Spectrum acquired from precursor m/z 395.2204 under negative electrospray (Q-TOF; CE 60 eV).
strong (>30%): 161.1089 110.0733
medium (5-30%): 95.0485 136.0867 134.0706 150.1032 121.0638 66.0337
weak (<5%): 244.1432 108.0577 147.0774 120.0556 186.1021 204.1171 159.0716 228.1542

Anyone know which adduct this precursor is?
[M-H]-
Formula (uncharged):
C21H28N6O2
In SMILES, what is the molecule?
Cc1cc(N2CCCC(NC(=O)c3ccnc(N4CCC(C)C4)c3)C2=O)n(C)n1
